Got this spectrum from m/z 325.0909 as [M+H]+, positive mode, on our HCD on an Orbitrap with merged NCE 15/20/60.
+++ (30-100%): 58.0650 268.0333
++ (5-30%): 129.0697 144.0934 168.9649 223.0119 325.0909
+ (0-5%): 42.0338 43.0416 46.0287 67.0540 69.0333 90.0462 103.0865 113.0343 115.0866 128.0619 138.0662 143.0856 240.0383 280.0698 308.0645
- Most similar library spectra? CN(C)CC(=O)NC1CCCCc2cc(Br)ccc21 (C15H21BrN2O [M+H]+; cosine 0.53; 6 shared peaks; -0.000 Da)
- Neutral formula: C15H21BrN2O
- SMILES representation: CC(C)(N)C(=O)NCC1(Cc2cccc(Br)c2)CC1
